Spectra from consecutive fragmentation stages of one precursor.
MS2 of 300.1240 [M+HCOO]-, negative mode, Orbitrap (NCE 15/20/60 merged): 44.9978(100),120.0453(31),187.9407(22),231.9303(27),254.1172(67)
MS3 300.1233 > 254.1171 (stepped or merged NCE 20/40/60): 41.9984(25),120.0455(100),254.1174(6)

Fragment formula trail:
C17H18NO4- -(CH2O2)-> C16H16NO2-
Question: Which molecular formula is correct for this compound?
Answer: C16H17NO2
Question: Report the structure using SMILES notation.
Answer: c1ccccc1C(=O)NC(CO)Cc1ccccc1
Question: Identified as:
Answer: N-benzoylphenylalaninol
